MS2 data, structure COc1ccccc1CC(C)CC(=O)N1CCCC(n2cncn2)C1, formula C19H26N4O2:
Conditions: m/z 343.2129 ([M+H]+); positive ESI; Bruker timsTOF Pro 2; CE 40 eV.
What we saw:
strong (>30%): 84.0810 121.0656
medium (5-30%): 191.1072 173.0964 153.1143 91.0548
weak (<5%): 158.0732 149.0972 163.1122
CCS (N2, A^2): 175.5
